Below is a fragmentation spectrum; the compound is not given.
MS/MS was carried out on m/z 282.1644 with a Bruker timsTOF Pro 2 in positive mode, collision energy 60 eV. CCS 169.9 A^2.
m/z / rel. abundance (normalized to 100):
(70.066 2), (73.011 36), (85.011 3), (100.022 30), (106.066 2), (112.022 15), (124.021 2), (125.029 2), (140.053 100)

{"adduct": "[M+H]+", "formula": "C14H23N3OS", "smiles": "Cc1cnc(C(C)(C)NCC(=O)NC2CCCC2)s1", "name": "N-cyclopentyl-2-{[2-(5-methyl-1,3-thiazol-2-yl)propan-2-yl]amino}acetamide"}
